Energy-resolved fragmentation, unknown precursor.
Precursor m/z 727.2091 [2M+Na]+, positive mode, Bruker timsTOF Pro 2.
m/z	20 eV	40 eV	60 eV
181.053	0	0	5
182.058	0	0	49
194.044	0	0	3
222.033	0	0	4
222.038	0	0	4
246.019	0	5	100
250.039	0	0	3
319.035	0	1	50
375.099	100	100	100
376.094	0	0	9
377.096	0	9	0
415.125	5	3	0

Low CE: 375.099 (C16H20N2NaO5S+) most intense. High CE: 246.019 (C10H9NNaO3S+) most intense.
fragments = 375.099 C16H20N2NaO5S+, 246.019 C10H9NNaO3S+, 182.058 C10H9NNaO+
formula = C16H20N2O5S
smiles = C(=O)(O)CN(C(C)CC)S(=O)(=O)c1ccc(OC)c2cccnc12
